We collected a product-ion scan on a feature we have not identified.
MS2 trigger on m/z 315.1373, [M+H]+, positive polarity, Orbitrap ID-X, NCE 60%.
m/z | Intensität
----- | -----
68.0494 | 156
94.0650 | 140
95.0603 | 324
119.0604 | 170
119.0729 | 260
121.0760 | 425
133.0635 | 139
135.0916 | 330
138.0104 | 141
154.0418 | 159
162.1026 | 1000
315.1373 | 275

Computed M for [M+H]+: 315.1373 - 1.0073 = 314.1300
Within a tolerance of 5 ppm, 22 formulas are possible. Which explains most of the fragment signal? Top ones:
C17H19ClN4 +0.6 ppm, 100%
C13H20FN4O2P -2.4 ppm, 100%
C14H20ClFN4O -3.0 ppm, 100%
C15H18N6S -4.3 ppm, 91%
Result: C17H19ClN4 (+0.6 ppm, RDBE 10). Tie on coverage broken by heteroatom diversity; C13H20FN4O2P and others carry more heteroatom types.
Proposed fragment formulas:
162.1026 C9H12N3+, loss of C8H8ClN
154.0418 C8H9ClN+, loss of C9H11N3
121.0760 C7H9N2+, loss of C10H11ClN2
119.0729 C8H9N+, loss of C9H11ClN3
119.0604 C7H7N2+, loss of C10H13ClN2
Fragments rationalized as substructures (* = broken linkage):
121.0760 *c1ccnc(C2CC2)n1
119.0604 *c1ccnc(C2CC2)n1
The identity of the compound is Clc1ccc(N2CCN(c3ccnc(C4CC4)n3)CC2)cc1, formula C17H19ClN4.
